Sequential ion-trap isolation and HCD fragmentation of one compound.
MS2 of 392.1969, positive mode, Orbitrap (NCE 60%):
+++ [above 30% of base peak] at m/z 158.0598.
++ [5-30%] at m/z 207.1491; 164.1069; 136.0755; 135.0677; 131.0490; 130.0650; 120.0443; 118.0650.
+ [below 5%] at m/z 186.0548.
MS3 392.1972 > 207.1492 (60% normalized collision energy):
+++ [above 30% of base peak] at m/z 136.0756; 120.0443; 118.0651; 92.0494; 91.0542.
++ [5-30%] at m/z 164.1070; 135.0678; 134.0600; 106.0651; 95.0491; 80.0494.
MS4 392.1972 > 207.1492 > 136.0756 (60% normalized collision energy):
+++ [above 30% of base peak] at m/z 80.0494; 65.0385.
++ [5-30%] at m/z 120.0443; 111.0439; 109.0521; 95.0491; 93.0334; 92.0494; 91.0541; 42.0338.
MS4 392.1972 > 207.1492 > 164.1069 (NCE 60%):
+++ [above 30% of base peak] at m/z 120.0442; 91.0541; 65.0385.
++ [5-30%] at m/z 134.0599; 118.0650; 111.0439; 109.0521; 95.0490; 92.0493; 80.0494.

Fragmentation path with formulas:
C23H26N3O3+ -(C11H7NO2)-> C12H19N2O+ -(C4H9N)-> C8H10NO+
C23H26N3O3+ -(C11H7NO2)-> C12H19N2O+ -(C2H5N)-> C10H14NO+
What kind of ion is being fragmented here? [M+H]+. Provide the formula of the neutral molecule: C23H25N3O3. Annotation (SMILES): c1ccc(N2CCN(C(=O)Cc3cc4ccccc4c(=O)[nH]3)CC2)c(OCC)c1.
